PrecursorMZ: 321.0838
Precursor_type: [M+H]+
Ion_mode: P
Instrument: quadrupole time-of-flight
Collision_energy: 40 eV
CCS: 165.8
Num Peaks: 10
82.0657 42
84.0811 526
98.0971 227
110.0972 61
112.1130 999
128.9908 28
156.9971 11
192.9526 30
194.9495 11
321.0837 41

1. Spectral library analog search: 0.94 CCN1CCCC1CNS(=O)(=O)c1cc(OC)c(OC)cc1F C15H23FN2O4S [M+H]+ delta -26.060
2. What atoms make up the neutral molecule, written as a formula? C13H18ClFN2O2S
3. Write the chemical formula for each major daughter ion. 112.1130 C7H14N+; 98.0971 C6H12N+; 84.0811 C5H10N+
4. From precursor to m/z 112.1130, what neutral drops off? C6H5ClFNO2S
5. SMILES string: CCN1CCCC1CNS(=O)(=O)c1cc(F)ccc1Cl
